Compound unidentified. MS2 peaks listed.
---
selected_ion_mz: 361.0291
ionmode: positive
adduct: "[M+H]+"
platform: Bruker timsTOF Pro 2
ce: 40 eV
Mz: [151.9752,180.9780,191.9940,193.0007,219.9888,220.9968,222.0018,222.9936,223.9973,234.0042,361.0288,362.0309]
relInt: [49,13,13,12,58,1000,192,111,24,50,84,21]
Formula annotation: C14H11F3N2O2S2
Enter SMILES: Cc1nc2c(cc(OCC(=O)NCC(F)(F)F)c3ccsc32)s1
